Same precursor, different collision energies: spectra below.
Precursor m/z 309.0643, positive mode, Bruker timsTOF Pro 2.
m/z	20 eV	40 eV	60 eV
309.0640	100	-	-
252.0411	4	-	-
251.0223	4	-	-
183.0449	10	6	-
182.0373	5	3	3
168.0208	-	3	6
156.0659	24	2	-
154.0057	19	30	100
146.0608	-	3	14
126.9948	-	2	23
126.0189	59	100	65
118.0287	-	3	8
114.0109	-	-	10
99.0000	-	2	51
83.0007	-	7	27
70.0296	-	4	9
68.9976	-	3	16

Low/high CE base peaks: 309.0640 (C14H14ClN2O4+) / 154.0057 (C7H5ClNO+).
Question: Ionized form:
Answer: [M+H]+
Question: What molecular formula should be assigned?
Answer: C14H13ClN2O4
Question: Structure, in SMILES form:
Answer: COc1cc(C(=O)N2CC(C)Oc3c(Cl)cccc32)on1
Question: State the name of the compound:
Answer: 8-chloro-4-(3-methoxy-1,2-oxazole-5-carbonyl)-2-methyl-3,4-dihydro-2H-1,4-benzoxazine
